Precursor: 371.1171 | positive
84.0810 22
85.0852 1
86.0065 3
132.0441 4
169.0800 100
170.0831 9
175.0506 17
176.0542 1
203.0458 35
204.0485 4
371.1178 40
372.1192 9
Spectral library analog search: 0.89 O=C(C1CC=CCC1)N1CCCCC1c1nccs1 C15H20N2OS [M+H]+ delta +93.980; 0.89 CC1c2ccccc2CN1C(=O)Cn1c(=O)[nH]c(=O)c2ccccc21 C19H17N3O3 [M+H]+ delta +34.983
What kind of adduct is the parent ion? [M+H]+
Formulas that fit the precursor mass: C18H18N4O3S (-0.4 ppm), C16H12F2N8O (-1.1 ppm), C15H19FN4O4S (-3.5 ppm), C11H21ClFN6O3P (+3.5 ppm), C17H20ClF5O (-6.6 ppm); 125 CHNOPSFCl formulas within 10 ppm
State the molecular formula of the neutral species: C18H18N4O3S
Interpreted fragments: 203.0458 C10H7N2O3+, 169.0800 C8H13N2S+, 84.0810 C5H10N+
Do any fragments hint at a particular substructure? 84.0810 = tetrahydropyridinium (piperidine type)
Any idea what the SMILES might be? O=C(Cn1c(=O)[nH]c(=O)c2ccccc21)N1CCCCC1c1nccs1
MS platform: Bruker timsTOF Pro 2
Which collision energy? 20 eV
CCS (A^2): 182.8
